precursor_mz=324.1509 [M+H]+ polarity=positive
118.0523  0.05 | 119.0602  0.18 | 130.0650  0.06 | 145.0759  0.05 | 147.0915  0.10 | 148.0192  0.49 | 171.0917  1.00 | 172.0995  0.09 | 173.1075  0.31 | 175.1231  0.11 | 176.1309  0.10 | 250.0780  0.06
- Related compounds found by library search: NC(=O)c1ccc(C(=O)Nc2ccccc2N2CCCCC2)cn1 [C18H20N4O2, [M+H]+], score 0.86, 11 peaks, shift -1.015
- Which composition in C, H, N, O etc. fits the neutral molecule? C19H18FN3O
- For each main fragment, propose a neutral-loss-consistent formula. 173.1075 C11H13N2+, 171.0917 C11H11N2+, 148.0192 C8H3FNO+
- Elucidated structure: N#Cc1ccc(C(=O)Nc2ccccc2N2CCCCC2)c(F)c1
- Which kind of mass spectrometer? Orbitrap ID-X
- CE: NCE 60%
